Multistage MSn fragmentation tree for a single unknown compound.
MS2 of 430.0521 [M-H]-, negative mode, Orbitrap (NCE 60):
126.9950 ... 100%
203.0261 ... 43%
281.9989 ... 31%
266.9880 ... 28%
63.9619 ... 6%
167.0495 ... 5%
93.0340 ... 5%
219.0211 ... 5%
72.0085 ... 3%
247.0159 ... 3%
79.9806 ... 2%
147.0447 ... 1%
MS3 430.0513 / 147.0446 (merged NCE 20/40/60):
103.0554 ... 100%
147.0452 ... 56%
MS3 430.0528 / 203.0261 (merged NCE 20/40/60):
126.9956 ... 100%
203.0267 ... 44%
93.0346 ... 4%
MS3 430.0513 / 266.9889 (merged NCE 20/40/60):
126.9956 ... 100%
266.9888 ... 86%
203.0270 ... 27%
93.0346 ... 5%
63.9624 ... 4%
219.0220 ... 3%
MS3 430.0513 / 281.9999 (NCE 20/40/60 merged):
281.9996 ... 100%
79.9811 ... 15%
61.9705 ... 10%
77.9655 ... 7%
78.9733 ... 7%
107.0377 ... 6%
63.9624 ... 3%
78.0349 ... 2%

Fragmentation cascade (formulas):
C21H17ClNO5S-, minus C12H10ClNO3S gives C9H7O2-
C21H17ClNO5S-, minus C9H9NO4S gives C12H8ClO-
C21H17ClNO5S-, minus C9H9NO2 gives C12H8ClO3S-
C21H17ClNO5S-, minus C9H8O2 gives C12H9ClNO3S-
Question: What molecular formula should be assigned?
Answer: C21H18ClNO5S
Question: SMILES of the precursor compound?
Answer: O=C(O)C(Cc1ccccc1)NS(=O)(=O)c1ccc(Oc2ccccc2Cl)cc1
